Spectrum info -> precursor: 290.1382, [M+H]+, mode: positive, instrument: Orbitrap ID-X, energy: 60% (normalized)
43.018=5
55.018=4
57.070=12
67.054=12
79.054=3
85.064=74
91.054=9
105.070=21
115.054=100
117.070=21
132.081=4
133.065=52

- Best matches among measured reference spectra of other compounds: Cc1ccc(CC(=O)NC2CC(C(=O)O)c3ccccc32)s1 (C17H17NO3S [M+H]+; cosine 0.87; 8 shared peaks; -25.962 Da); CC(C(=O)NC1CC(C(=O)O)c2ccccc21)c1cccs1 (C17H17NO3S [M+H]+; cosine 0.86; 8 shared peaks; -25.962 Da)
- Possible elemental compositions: C16H19NO4 (-1.7 ppm), C9H16FN7O3 (+3.7 ppm), C6H21Cl2N9 (+4.2 ppm), C11H22F3NO2S (-4.9 ppm); 13 CHNOPSFCl formulas within 5 ppm
- Which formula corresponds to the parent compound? C16H19NO4
- Which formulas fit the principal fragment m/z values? 133.065 C9H9O+, 117.070 C9H9+, 115.054 C9H7+, 105.070 C8H9+, 91.054 C7H7+, 85.064 C5H9O+, 67.054 C5H7+, 57.070 C4H9+
- Give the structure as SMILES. O=C(NC1(C(=O)O)CCc2ccccc21)C1CCCCO1
